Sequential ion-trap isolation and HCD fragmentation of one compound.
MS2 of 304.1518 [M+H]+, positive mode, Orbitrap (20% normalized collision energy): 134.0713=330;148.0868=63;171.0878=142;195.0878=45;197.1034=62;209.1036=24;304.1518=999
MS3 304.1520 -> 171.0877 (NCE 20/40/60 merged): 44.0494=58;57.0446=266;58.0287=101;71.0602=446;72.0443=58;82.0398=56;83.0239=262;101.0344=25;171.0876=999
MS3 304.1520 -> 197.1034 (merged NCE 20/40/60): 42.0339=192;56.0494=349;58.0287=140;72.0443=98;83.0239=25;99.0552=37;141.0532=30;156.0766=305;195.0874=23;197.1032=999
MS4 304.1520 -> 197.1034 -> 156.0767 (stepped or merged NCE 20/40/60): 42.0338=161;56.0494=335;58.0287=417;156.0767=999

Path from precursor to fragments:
C13H18N7O2+ -(C7H7N3)-> C6H11N4O2+
C13H18N7O2+ -(C5H5N3)-> C8H13N4O2+ -(C2H3N)-> C6H10N3O2+
FORMULA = C13H17N7O2
SMILES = COc1nc(OC)nc(N(C)C2CN(c3cnccn3)C2)n1
